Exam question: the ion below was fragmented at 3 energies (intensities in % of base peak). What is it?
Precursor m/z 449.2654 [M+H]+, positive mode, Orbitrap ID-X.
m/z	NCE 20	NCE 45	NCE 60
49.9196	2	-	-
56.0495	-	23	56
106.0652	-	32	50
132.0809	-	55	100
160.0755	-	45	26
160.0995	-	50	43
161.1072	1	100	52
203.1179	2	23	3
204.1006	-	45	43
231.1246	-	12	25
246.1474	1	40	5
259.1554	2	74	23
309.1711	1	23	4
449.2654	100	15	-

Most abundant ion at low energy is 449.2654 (C25H33N6O2+); at high energy it is 132.0809 (C9H10N+).
Which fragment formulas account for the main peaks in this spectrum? 309.1711 C18H21N4O+, 259.1554 C14H19N4O+, 231.1246 C12H15N4O+, 204.1006 C10H12N4O+, 203.1179 C12H15N2O+, 161.1072 C10H13N2+, 160.0995 C10H12N2+, 160.0755 C10H10NO+. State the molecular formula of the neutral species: C25H32N6O2. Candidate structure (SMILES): Cc1cc(C)nc(-n2nc(C(C)(C)C)cc2OCC(=O)N2CCN(c3ccccc3)CC2)n1.
